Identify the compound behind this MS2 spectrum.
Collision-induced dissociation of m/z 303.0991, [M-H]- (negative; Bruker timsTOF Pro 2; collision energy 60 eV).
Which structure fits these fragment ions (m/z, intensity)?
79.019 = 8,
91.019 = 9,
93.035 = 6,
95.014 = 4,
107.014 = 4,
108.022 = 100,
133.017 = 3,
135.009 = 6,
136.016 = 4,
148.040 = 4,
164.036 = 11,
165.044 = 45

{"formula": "C15H16N2O5", "smiles": "CCc1nocc1CN(C)C(=O)c1cc2c(cc1O)OCO2"}
